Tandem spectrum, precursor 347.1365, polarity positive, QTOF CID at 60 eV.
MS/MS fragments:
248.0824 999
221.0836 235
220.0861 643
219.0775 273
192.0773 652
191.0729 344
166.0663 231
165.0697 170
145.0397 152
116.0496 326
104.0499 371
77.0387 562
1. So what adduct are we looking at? [M+H]+
2. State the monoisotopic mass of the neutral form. 346.1291
3. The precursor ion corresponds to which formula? C17H15N8O+
4. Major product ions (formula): 248.0824 C15H10N3O+; 220.0861 C14H10N3+; 77.0387 C6H5+
5. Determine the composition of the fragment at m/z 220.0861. C14H10N3+
6. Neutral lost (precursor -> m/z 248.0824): C2H5N5
7. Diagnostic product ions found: 77.0387 = phenyl
8. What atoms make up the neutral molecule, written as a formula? C17H14N8O
9. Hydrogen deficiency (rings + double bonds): 15
10. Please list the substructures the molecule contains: amide; benzene ring; pyridine; pyrazole
11. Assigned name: 1-phenyl-3-(pyridin-3-yl)-N-[(1H-1,2,3,4-tetrazol-5-yl)methyl]-1H-pyrazole-4-carboxamide
12. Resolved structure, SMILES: O=C(NCc1nnn[nH]1)c1cn(-c2ccccc2)nc1-c1cccnc1
